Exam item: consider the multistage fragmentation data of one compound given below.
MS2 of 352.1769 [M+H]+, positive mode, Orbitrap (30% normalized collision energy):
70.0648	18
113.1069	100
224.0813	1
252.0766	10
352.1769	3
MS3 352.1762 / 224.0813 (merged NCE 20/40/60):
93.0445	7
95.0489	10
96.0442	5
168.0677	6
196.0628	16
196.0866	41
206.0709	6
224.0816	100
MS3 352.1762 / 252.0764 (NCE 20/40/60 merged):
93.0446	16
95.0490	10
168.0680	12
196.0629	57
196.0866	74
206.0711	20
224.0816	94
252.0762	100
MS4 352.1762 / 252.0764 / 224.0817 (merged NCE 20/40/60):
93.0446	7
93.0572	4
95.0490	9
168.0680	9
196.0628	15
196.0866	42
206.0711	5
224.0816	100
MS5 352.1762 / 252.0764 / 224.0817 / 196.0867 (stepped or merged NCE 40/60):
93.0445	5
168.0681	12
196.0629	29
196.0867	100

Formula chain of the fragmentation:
C19H22N5O2+, minus C6H12N2O gives C13H10N3O+
C19H22N5O2+, minus C5H12N2 gives C14H10N3O2+, minus CO gives C13H10N3O+, minus CO gives C12H10N3+
- So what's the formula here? C19H21N5O2
- Proposed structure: CN1CCN(CC(=O)N2c3ccccc3C(=O)Nc3cccnc32)CC1
- What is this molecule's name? pirenzepine
